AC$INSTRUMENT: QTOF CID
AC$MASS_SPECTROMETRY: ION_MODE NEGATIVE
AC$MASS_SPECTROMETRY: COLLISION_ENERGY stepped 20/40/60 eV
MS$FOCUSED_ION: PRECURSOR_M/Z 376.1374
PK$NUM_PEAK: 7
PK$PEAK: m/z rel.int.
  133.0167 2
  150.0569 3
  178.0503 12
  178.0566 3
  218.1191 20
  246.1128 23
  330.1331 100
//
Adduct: [M+HCOO]-
Formula: C16H20F3NO3
Smiles: COc1ccc(CNC(=O)CC(F)(F)F)cc1OC1CCCC1
